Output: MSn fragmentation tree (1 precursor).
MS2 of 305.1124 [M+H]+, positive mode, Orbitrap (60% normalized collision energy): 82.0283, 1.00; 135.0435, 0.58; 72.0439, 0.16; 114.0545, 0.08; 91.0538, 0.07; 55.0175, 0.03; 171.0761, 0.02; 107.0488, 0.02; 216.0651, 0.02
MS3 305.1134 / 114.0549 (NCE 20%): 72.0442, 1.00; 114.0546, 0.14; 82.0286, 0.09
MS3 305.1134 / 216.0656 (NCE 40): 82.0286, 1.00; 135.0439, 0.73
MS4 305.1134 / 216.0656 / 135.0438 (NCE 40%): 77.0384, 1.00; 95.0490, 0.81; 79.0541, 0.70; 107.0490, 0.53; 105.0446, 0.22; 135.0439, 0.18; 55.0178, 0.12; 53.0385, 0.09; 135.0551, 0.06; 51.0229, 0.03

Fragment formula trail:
C15H17N2O5+, minus C3H7NO2 gives C12H10NO3+, minus C4H3NO gives C8H7O2+
What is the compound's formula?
C15H16N2O5
Any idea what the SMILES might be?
O=c1cc(Oc2ccc(C)cc2C(=O)OC)n(C)c(=O)n1C
